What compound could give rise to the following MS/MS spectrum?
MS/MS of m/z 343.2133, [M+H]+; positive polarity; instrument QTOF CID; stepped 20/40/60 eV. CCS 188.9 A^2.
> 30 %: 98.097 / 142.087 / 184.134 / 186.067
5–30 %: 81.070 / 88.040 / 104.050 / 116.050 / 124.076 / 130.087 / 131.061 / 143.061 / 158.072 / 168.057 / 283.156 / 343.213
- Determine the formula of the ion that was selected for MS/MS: C19H27N4O2+
- Which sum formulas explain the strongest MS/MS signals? 283.156 C16H19N4O+, 186.067 C10H8N3O+, 184.134 C10H18NO2+, 142.087 C7H12NO2+, 98.097 C6H12N+
- What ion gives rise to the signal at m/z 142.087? C7H12NO2+
- Top-ranked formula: C19H26N4O2
- Rings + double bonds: 9
- Structural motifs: urea, benzene ring, pyrazole
- Output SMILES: CCCOC1CCCN(C(=O)Nc2cnn(-c3ccccc3)c2)CC1
